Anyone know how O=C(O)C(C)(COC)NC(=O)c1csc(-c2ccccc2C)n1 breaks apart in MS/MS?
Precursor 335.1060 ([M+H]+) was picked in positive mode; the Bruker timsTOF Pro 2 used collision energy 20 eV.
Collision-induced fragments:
m/z (Th);Height;assignment
88.077;0.032;C4H10NO+
202.033;0.251;C11H8NOS+
257.075;0.100;C14H13N2OS+
271.091;0.044;C15H15N2OS+
289.102;1.000;C15H17N2O2S+
303.081;0.422;C15H15N2O3S+
335.107;0.190;C16H19N2O4S+
Ion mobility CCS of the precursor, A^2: 178.3
